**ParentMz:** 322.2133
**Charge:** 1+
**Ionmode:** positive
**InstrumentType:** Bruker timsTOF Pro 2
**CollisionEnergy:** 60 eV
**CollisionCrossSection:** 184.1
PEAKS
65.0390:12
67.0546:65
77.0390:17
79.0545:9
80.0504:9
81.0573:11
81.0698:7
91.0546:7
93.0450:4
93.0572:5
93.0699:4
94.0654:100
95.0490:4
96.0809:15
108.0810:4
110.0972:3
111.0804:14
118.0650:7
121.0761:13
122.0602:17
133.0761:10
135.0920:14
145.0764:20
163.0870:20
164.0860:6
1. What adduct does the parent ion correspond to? [M+H]+
2. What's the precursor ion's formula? C17H28N3O3+
3. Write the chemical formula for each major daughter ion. 163.0870 C9H11N2O+; 145.0764 C9H9N2+; 122.0602 C7H8NO+; 111.0804 C7H11O+; 96.0809 C6H10N+; 94.0654 C6H8N+; 77.0390 C6H5+; 67.0546 C5H7+
4. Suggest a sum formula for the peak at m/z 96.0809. C6H10N+
5. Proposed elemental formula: C17H27N3O3
6. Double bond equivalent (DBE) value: 6
7. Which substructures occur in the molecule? amide; methoxy; pyrimidine
8. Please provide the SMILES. COC1(C(C)NC(=O)c2cnc(C)nc2C(C)C)CCOCC1
9. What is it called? N-[1-(4-methoxyoxan-4-yl)ethyl]-2-methyl-4-(propan-2-yl)pyrimidine-5-carboxamide
